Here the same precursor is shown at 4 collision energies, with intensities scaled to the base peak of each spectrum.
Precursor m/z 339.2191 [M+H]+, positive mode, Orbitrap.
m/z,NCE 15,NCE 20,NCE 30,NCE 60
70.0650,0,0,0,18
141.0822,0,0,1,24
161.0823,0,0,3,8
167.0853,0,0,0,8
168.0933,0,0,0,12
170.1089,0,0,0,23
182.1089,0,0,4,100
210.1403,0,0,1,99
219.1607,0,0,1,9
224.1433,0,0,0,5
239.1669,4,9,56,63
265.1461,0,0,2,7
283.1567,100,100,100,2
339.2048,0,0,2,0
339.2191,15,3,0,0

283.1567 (C13H20FN4O2+) rules the low-energy spectrum, and 182.1089 (C9H13FN3+) rules the high-energy one.
Formula: C17H27FN4O2. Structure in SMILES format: CC(C)c1ncnc(N(C)CC2CN(C(=O)OC(C)(C)C)C2)c1F.
